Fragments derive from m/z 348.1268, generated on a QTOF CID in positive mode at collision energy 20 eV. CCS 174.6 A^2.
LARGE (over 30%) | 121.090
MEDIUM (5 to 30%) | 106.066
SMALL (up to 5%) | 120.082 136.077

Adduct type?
[M+H]+
Identify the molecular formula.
C18H21NO4S
Elemental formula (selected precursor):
C18H22NO4S+
Top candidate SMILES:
CCN(c1ccccc1)S(=O)(=O)c1ccc(C(C)(C)C(=O)O)cc1
